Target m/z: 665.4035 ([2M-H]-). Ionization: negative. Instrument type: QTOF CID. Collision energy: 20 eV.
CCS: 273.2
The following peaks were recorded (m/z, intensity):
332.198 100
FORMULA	C18H27N3O3
PRECURSOR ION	C36H53N6O6-
FRAGMENTS	332.198 C18H26N3O3-
